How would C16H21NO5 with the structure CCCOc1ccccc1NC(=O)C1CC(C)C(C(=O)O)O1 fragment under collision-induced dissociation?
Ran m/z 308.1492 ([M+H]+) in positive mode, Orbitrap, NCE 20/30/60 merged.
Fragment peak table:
dominant, 30-100%: 55.0540 83.0489 101.0596 110.0599 152.1070 262.1439 | intermediate, 5-30%: 59.0489 120.0442 129.0546 192.1019 202.0864 220.0971 234.1490 266.1025 308.1494 | minor, 0-5%: 73.0646 92.0491 174.0914 216.1384 248.0917
